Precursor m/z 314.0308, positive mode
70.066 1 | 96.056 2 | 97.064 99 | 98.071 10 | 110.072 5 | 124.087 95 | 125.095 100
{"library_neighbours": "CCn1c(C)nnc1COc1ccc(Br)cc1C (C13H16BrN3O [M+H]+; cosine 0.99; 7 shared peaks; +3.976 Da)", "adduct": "[M+H]+", "neutral_mass": "313.0226", "formula": "C12H13BrFN3O", "groups": "benzene ring, aryl fluoride, aryl bromide", "smiles": "CCn1c(C)nnc1COc1cc(F)cc(Br)c1", "instrument": "Bruker timsTOF Pro 2", "collision_energy": "40 eV", "ccs": "165.4"}
